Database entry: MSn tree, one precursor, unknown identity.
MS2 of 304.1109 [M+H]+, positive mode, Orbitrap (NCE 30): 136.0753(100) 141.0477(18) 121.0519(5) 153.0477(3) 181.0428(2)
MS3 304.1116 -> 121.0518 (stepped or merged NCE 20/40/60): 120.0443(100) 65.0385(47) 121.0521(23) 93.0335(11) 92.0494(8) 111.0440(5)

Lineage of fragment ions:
C15H18N3O2S+ -(C8H11N2OS)-> C7H7NO+
{"formula": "C15H17N3O2S", "smiles": "O(C)c1ccccc1NCC(=O)NN=Cc1sccc1C", "name": "2-(2-methoxyanilino)-N'-[(3-methylthien-2-yl)methylene]acetohydrazide"}
